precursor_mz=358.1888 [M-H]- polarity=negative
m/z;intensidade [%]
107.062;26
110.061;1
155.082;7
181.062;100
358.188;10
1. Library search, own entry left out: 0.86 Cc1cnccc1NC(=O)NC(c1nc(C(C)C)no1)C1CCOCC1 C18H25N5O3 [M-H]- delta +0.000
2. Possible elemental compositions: C18H25N5O3 (+0.9 ppm), C15H26FN5O4 (-2.2 ppm), C12H26N9O2P (+3.8 ppm), C16H24F3N5O (+7.7 ppm), C13H31F2N5S2 (-7.8 ppm); 40 CHNOPSFCl formulas within 10 ppm
3. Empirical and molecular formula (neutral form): C18H25N5O3
4. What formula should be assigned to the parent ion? C18H24N5O3-
5. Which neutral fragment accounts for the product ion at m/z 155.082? C11H13N3O
6. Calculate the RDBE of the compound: 9
7. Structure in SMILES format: Cc1ccc(NC(=O)NC(c2nc(C(C)C)no2)C2CCOCC2)cn1
8. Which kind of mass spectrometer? Bruker timsTOF Pro 2
9. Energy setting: 20 eV
10. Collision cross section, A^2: 199.3
